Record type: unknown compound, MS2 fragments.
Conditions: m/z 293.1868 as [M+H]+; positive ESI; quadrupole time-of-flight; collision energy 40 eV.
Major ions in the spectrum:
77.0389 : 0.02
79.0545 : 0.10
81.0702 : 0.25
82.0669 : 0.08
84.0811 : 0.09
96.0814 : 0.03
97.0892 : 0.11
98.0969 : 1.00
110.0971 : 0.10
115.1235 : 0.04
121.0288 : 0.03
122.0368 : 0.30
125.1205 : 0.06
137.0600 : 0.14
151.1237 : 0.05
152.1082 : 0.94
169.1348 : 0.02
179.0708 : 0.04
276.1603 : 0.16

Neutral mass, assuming [M+H]+: 293.1868 - 1.0073 = 292.1795 Da.
10 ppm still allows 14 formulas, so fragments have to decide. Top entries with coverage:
C16H24N2O3 +2.8 ppm, 98%
C10H25N6O2P +6.4 ppm, 92%
C9H21FN8O2 +8.1 ppm, 91%
Top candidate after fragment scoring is C16H24N2O3 at +2.8 ppm with RDBE 6.
Key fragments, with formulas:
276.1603 C16H22NO3+, loss of ammonia (H3N)
152.1082 C9H14NO+, loss of C7H11NO2
137.0600 C8H9O2+, loss of C8H16N2O
122.0368 C7H6O2+, loss of C9H19N2O
98.0969 C6H12N+, loss of C10H13NO3
97.0892 C6H11N+, loss of C10H14NO3
81.0702 C6H9+, loss of C10H16N2O3
The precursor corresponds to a C16H24N2O3 species with structure COc1ccccc1OCCC(=O)N1CCCCC1CN.
